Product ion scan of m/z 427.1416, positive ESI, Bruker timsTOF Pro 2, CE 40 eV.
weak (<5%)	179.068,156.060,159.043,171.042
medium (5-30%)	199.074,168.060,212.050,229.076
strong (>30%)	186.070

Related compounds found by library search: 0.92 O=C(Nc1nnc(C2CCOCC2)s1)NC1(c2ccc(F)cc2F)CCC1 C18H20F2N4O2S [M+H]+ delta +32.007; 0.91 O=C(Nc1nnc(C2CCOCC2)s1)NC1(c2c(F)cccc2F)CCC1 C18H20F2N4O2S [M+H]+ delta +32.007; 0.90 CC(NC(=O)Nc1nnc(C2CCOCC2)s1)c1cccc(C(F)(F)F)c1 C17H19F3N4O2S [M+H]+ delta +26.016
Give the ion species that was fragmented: [M+H]+
Elemental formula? C19H21F3N4O2S
Fragmentation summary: 199.074 C11H10F3+
How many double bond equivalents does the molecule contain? 10
Annotation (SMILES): O=C(Nc1nnc(C2CCOCC2)s1)NC1(c2cccc(C(F)(F)F)c2)CCC1
Library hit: 1-[5-(oxan-4-yl)-1,3,4-thiadiazol-2-yl]-3-{1-[3-(trifluoromethyl)phenyl]cyclobutyl}urea
